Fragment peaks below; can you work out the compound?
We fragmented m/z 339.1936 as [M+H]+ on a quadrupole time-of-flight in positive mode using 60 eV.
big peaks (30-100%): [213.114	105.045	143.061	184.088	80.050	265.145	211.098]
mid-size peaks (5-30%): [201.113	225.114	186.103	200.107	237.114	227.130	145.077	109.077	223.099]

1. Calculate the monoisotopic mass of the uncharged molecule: 338.1855
2. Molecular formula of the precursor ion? C18H23N6O+
3. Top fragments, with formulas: 265.145 C16H17N4+, 213.114 C12H13N4+, 211.098 C12H11N4+, 201.113 C11H13N4+, 184.088 C11H10N3+, 143.061 C9H7N2+, 105.045 C6H5N2+, 80.050 C5H6N+
4. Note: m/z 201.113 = C11H13N4+
5. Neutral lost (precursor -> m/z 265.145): C2H6N2O
6. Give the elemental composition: C18H22N6O
7. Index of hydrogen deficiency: 11
8. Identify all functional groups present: aniline nitrogen; urea; pyridine; piperidine; pyrimidine
9. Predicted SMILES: Cc1nc(-c2ccncc2)nc(N2CCC3C(C2)NC(=O)N3C)c1C
